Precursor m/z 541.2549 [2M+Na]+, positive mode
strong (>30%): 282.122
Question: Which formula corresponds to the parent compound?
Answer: C14H17N3O2
Question: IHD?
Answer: 8
Question: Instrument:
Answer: Bruker timsTOF Pro 2
Question: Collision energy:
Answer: 40 eV
Question: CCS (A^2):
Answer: 229.3
